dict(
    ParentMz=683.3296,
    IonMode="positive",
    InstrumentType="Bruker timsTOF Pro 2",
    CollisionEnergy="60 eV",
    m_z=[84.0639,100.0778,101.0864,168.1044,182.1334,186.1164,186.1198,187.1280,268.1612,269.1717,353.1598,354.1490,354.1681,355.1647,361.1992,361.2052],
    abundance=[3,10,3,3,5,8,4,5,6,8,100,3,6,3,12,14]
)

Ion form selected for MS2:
[2M+Na]+
What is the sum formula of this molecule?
C17H22N4O3
Deduced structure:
COc1cccc(-n2nnc(C(=O)N3CC(C)OC(C)C3)c2C)c1
